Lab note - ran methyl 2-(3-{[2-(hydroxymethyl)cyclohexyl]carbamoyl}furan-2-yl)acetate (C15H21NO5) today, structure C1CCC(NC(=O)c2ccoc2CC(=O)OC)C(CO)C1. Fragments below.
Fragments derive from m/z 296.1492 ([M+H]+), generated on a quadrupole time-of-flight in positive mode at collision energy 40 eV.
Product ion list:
strong (above 30% of base peak) at m/z 139.040	109.029.
medium (5-30%) at m/z 124.040	95.086.
weak (below 5%) at m/z 135.008	111.045.
